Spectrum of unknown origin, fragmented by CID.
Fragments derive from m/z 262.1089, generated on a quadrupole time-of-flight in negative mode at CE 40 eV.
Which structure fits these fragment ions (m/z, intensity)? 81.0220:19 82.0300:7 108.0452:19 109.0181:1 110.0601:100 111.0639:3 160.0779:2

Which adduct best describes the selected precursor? [M-H]-
Which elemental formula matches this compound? C14H17NO4
Which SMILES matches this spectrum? Cc1oc(CNC(=O)C2CC=CCC2)cc1C(=O)O
